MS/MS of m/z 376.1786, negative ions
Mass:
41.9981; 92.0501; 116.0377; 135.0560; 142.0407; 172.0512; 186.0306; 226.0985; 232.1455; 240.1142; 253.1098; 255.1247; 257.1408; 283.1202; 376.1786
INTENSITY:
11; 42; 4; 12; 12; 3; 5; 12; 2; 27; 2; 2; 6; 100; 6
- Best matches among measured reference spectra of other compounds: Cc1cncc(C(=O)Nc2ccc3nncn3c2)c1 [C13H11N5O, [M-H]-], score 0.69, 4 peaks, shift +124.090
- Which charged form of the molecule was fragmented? [M-H]-
- So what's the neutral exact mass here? 377.1852
- Give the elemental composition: C21H23N5O2
- Annotated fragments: 240.1142 C14H14N3O-; 142.0407 C8H4N3-; 92.0501 C6H6N-
- Groups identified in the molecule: amide, benzene ring, piperidine, imidazole
- Which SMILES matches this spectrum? O=C(c1ccc2nc[nH]c2c1)N1CCC(Cn2nc3c(cc2=O)CCC3)CC1
- Which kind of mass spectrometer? Orbitrap ID-X
- Energy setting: NCE 60
